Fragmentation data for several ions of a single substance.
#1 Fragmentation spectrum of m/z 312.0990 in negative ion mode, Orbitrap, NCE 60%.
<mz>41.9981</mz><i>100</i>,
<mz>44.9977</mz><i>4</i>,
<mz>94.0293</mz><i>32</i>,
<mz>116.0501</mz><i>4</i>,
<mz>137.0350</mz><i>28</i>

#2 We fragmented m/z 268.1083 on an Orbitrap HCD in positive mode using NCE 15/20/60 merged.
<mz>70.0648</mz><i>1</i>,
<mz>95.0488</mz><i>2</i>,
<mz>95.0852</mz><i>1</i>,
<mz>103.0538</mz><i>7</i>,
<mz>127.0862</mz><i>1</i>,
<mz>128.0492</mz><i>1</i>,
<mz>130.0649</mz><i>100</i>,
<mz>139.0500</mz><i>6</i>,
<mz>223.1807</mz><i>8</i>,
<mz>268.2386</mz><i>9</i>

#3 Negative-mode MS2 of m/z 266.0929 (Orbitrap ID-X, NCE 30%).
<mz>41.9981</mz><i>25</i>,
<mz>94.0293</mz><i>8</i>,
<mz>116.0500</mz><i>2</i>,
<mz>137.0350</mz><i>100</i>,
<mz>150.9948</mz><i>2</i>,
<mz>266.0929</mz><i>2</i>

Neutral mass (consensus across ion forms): 267.1008 from 312.0990 as [M+HCOO]-, 267.1010 from 268.1083 as [M+H]+, 267.1002 from 266.0929 as [M-H]-
Formula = C15H13N3O2
Fragments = from the [M+H]+ precursor, 139.0500 C6H7N2O2+; 130.0649 C9H8N+
Smiles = O=C(NCc1cc2ccccc2[nH]1)c1cc[nH]c(=O)c1
